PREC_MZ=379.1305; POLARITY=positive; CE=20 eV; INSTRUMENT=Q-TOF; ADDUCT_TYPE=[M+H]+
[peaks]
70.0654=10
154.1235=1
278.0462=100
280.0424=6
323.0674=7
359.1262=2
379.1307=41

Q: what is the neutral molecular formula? C16H21F3N2O3S. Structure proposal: FC(F)(F)c1ccccc1S(=O)(=O)N1CCCC1C(=O)NC(C)CC. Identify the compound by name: (2S)-N-(butan-2-yl)-1-[2-(trifluoromethyl)benzenesulfonyl]pyrrolidine-2-carboxamide.
